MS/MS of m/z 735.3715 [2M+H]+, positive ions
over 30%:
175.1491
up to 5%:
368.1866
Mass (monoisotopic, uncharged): 367.1817. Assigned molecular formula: C19H29NO4S. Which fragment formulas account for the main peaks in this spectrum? 175.1491 C13H19+. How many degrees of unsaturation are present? 6. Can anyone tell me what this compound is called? (4-tert-butyl-2,6-dimethylphenyl)methyl 2-(1,1-dioxo-1lambda6-thiomorpholin-4-yl)acetate. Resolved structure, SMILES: Cc1cc(C(C)(C)C)cc(C)c1COC(=O)CN1CCS(=O)(=O)CC1. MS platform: Bruker timsTOF Pro 2. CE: 20/40/60 eV combined. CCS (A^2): 269.5.
